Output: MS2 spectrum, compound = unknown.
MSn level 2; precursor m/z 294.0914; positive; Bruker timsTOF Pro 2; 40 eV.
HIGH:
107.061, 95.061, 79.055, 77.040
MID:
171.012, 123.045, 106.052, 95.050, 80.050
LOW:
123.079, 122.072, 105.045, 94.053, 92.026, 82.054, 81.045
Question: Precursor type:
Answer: [M+H]+
Question: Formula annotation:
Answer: C13H15N3O3S
Question: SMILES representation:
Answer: COc1ccccc1S(=O)(=O)N1CC(c2cc[nH]n2)C1
